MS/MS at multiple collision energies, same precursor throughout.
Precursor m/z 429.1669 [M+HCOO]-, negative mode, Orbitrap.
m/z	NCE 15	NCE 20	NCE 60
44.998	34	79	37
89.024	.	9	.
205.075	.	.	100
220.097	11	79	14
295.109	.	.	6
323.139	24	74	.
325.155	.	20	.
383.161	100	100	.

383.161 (C21H23N2O5-) dominates at low energy and 205.075 (C11H11NO3-) at high energy.
Question: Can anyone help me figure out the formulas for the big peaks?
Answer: 383.161 C21H23N2O5-, 325.155 C19H21N2O3-, 323.139 C19H19N2O3-, 220.097 C12H14NO3-, 205.075 C11H11NO3-
Question: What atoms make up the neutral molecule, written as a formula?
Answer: C21H24N2O5
Question: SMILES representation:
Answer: COc1ccc(NC(=O)COc2ccc(C(=O)N3CCCC3)cc2OC)cc1
